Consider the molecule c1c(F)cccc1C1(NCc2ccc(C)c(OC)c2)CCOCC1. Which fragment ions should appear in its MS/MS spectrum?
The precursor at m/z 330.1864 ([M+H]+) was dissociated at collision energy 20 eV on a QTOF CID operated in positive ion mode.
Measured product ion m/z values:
BEGIN PEAKS
(135.0811, 1.000)
(179.0874, 0.598) <C11H12FO+>
(161.0768, 0.125) <C11H10F+>
(149.0766, 0.082) <C10H10F+>
(109.0454, 0.046) <C7H6F+>
(152.1078, 0.040)
(151.0923, 0.028) <C10H12F+>
(123.0615, 0.024) <C8H8F+>
END PEAKS
